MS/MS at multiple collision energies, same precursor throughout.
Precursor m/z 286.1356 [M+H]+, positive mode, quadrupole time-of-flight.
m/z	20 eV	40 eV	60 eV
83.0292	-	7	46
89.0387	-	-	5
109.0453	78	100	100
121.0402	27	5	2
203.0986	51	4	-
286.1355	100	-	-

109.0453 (C7H6F+) becomes the base peak at high energy, while 286.1355 (C16H17FN3O+) holds that role at low energy.
formula: C16H16FN3O
smiles: C=CCNC(=O)c1ccc(NCc2cccc(F)c2)nc1
